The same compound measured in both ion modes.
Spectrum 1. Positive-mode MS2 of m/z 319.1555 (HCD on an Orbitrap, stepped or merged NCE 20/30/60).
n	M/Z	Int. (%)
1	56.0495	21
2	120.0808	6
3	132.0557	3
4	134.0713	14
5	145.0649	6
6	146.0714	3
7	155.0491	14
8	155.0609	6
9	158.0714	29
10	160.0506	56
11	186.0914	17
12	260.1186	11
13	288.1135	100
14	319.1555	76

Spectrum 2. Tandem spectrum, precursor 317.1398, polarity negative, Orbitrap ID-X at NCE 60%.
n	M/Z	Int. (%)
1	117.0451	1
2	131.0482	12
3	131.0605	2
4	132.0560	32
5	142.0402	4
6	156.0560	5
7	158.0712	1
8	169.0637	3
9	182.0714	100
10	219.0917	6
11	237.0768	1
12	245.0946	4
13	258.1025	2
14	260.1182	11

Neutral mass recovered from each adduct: 318.1482 from 319.1555 as [M+H]+, 318.1471 from 317.1398 as [M-H]-.
{"formula": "C19H18N4O", "fragments": "from the [M+H]+ precursor, 288.1135 C18H14N3O+; 186.0914 C12H12NO+; 155.0491 C11H7O+; 134.0713 C7H8N3+; 56.0495 C3H6N+", "smiles": "CNC(=O)C1=C(C)Nc2nc3ccccc3n2C1c1ccccc1"}
